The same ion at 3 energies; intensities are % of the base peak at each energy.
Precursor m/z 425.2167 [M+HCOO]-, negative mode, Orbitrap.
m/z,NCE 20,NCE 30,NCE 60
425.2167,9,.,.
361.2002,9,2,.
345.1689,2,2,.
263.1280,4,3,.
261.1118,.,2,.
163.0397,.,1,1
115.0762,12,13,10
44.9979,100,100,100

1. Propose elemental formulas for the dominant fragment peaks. 115.0762 C6H11O2-; 44.9979 CHO2-
2. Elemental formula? C21H32O6
3. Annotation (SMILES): CCCCCC(=O)OC1C=C2C(=O)OCC2(O)C2(C)CCC(O)C(C)(C)C12
